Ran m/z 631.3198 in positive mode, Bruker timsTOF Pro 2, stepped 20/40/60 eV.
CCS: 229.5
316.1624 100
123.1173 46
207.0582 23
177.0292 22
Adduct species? [2M+H]+
Anyone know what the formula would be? C15H20F3N3O
Assign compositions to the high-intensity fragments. 123.1173 C9H15+
How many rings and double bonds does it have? 6
Best-matching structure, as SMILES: CC(C)C1N(C(=O)c2cc(C(F)(F)F)nn2C)CC12CCC2
